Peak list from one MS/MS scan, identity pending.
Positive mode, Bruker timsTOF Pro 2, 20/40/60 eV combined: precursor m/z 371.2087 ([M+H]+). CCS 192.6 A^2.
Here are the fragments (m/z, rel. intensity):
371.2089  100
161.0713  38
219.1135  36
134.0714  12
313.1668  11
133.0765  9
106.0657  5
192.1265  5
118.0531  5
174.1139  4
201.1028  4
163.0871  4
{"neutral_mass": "370.2005", "formula": "C20H26N4O3", "smiles": "Cc1cc(C2CCCN2C(=O)c2ccc(N3CC(C)OC(C)C3)nc2)on1"}
